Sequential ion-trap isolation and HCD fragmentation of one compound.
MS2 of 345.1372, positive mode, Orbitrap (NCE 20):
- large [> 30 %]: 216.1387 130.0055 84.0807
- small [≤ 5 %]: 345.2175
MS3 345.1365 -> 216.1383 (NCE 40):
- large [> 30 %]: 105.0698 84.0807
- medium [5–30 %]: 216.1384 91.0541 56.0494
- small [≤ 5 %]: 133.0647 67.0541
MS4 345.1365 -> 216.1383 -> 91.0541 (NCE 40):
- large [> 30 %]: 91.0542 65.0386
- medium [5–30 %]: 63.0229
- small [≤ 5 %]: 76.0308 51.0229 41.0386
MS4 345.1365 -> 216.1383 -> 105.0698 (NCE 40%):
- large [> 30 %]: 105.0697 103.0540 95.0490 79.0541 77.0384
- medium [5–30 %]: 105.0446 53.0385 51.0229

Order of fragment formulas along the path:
C19H22ClN2O2+ -(C5H4ClNO)-> C14H18NO+ -(C7H11NO)-> C7H7+
C19H22ClN2O2+ -(C5H4ClNO)-> C14H18NO+ -(C6H9NO)-> C8H9+
ADDUCT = [M+H]+
FORMULA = C19H21ClN2O2
SMILES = O=C(CCc1ccccc1)N1CCC(Oc2ccncc2Cl)CC1
